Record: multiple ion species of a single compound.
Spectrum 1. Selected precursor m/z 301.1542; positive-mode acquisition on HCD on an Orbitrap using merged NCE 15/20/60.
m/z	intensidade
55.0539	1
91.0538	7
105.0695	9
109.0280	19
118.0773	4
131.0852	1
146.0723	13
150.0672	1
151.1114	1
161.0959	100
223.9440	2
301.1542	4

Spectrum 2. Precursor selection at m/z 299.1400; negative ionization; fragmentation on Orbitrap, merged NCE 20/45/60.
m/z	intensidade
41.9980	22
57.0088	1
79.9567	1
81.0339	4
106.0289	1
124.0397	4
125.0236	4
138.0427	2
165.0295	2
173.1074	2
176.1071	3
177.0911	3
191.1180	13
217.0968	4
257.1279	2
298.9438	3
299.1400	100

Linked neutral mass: 300.1469 from 301.1542 as [M+H]+, 300.1473 from 299.1400 as [M-H]-
FORMULA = C17H20N2O3
FRAGMENTS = from the [M+H]+ precursor, 161.0959 C11H13O+; 146.0723 C10H10O+; 118.0773 C9H10+; 109.0280 C6H5O2+
SMILES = Cc1occc1C(=O)NNC(=O)c1ccc(C(C)(C)C)cc1
NAME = N'-(4-tert-butylbenzoyl)-2-methyl-3-furohydrazide
